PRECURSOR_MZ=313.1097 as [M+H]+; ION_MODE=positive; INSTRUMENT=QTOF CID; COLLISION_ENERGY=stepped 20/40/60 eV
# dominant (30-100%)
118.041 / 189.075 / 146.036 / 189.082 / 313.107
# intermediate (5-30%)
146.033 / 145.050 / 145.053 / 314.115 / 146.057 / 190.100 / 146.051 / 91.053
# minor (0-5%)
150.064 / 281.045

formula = C16H13FN4O2
smiles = O=C(c1ccc2nc[nH]c2n1)N1CCOc2cccc(F)c2C1
